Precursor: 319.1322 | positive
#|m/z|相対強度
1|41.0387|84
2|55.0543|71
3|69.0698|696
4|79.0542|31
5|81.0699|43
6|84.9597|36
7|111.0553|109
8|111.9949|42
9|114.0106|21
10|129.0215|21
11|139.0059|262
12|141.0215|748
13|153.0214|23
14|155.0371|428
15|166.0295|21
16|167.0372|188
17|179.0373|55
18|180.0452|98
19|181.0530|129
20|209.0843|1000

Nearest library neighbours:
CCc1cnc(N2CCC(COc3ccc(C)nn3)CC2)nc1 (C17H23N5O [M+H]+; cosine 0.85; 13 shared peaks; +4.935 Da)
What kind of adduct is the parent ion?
[M+H]+
State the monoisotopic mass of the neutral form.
318.1247
Molecular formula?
C16H19ClN4O
Substructure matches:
pyridine, piperidine, aryl chloride
Output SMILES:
Cc1ccc(OCC2CCN(c3ccncc3Cl)CC2)nn1
Instrument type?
Orbitrap ID-X
Energy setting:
60% (normalized)
